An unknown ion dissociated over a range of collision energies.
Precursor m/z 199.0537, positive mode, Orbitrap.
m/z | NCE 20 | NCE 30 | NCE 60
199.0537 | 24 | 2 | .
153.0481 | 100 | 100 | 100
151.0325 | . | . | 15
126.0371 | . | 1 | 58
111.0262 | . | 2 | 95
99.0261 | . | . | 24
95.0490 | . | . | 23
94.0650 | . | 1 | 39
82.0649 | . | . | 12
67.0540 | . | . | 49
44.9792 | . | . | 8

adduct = [M+H]+
fragments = 153.0481 C7H9N2S+; 151.0325 C7H7N2S+; 126.0371 C6H8NS+; 67.0540 C5H7+
formula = C8H10N2O2S
smiles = Nc1nc2c(s1)CCCC2C(=O)O
